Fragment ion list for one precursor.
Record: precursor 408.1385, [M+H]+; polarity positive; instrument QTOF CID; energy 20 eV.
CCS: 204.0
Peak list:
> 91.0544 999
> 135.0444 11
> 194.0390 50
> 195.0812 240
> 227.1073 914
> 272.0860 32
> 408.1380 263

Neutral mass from [M+H]+: 408.1385 - 1.0073 = 407.1312 Da.
Against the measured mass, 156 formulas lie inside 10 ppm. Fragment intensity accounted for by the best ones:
C22H19ClFN5 -0.2 ppm, 100%
C14H20ClF6N5 +0.2 ppm, 100%
C15H21N9OS2 +0.4 ppm, 100%
C22H21N3O3S +2.1 ppm, 100%
Fragment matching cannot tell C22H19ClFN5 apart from C22H21N3O3S; the correct formula is C22H21N3O3S (+2.1 ppm, RDBE 14).
Interpretation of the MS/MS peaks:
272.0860 C14H14N3OS+, loss of C8H8O2
227.1073 C15H15O2+, loss of C7H7N3OS
195.0812 C14H11O+, loss of C8H11N3O2S
194.0390 C8H8N3OS+, loss of C14H14O2
91.0544 C7H7+, loss of C15H15N3O3S; benzyl/tropylium
The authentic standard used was N-{[4-(benzyloxy)-3-methoxyphenyl]methyl}-2-{imidazo[2,1-b][1,3]thiazol-6-yl}acetamide, C22H21N3O3S, SMILES COc1cc(CNC(=O)Cc2cn3ccsc3n2)ccc1OCc1ccccc1.
